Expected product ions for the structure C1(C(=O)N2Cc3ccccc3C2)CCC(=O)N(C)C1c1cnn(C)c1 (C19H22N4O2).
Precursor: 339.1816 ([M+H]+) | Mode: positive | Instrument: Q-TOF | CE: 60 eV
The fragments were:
{"mz_array": [94.066, 95.061, 119.061, 121.077, 124.088, 133.077, 135.056, 147.056],
 "intensity_array": [0.22, 0.19, 0.59, 0.57, 1.00, 0.26, 0.31, 0.36]}
